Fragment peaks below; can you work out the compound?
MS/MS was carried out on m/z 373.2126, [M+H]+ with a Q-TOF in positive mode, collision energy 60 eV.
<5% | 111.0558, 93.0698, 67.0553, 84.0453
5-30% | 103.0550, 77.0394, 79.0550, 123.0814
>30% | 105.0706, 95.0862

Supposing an [M+H]+ ion, M works out to 373.2126 - 1.0073 = 372.2053 Da.
Mass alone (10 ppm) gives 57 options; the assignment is C21H28N2O4, error +1.1 ppm, RDBE 9.
Subformula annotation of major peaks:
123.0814 C8H11O+, loss of C13H18N2O3
111.0558 C5H7N2O+, loss of C16H22O3
105.0706 C8H9+, loss of C13H20N2O4
103.0550 C8H7+, loss of C13H22N2O4
95.0862 C7H11+, loss of C14H18N2O4
79.0550 C6H7+, loss of C15H22N2O4
77.0394 C6H5+, loss of C15H24N2O4; phenyl
Suggested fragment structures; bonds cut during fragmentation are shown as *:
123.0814 *C(=O)C1CCCCCC1*
105.0706 *C(C)c1ccccc1
103.0550 *C(C)c1ccccc1
95.0862 *C1CCCCCC1*
These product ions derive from CC(c1ccccc1)N1CC(C(=O)NC2CCCCCC2C(=O)O)CC1=O, molecular formula C21H28N2O4.
Remember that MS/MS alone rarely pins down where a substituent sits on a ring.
